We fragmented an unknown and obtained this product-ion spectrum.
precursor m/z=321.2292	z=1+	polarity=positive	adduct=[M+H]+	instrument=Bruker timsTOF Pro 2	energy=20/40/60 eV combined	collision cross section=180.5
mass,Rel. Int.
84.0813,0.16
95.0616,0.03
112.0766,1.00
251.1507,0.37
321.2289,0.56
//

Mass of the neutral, [M+H]+ basis: 321.2292 - 1.0073 = 320.2219 Da
10 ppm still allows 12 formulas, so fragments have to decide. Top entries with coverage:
C14H29FN4O3 -1.4 ppm, 76%
C17H28N4O2 +2.2 ppm, 100%
C15H33N2O3P -3.0 ppm, 100%
C10H25FN10O +7.0 ppm, 100%
C14H32N4O2S -8.3 ppm, 74%
Equal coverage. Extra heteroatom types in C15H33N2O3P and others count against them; C17H28N4O2 stands (+2.2 ppm, RDBE 6).
Explaining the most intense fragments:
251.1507 C12H19N4O2+, loss of C5H10
112.0766 C6H10NO+, loss of C11H19N3O
84.0813 C5H10N+, loss of C12H19N3O2; tetrahydropyridinium (piperidine type)
Observed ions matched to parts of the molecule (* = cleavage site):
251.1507 *n1ncc(NC(=O)C2CCCC(=O)N2C)c1CC
112.0766 *C1CCCC(=O)N1C
Match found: C17H28N4O2 / CCc1c(NC(=O)C2CCCC(=O)N2C)cnn1C(CC)CC
